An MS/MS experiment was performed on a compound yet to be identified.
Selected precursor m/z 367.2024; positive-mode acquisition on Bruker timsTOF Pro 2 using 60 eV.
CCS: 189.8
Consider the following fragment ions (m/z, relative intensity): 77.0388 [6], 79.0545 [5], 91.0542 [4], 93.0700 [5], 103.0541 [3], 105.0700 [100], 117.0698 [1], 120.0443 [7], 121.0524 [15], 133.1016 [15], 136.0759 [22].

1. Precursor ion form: [M+H]+
2. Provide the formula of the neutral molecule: C22H26N2O3
3. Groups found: amide; lactam; methoxy; benzene ring
4. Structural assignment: COc1ccccc1N1CCC(NC(=O)C(C)(C)c2ccccc2C)C1=O
